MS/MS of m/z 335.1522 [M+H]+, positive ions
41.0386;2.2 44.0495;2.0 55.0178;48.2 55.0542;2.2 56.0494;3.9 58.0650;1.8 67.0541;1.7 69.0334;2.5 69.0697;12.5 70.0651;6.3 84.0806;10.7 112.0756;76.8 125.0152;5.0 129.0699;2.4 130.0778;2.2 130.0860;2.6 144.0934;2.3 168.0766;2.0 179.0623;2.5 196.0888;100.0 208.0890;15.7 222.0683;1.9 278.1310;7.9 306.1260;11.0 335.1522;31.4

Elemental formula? C18H23ClN2O2
Main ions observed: 306.1260 C17H21ClNO2+, 278.1310 C16H21ClNO+, 208.0890 C12H15ClN+, 196.0888 C11H15ClN+, 112.0756 C6H10NO+, 84.0806 C5H10N+, 69.0697 C5H9+, 55.0178 C3H3O+
Signature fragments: 125.0152 = chlorobenzyl; 84.0806 = tetrahydropyridinium (piperidine type)
Q: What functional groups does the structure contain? amide; lactam; benzene ring; piperidine; aryl chloride
Candidate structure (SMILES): C1(c2cccc(Cl)c2)CCN(C(=O)C2(C)CCC(=O)NC2)CC1
Library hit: 5-[4-(3-chlorophenyl)piperidine-1-carbonyl]-5-methylpiperidin-2-one
Instrument: Orbitrap ID-X, MSn scans merged into one pseudo-MS2
Which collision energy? merged NCE 20/30/40/60
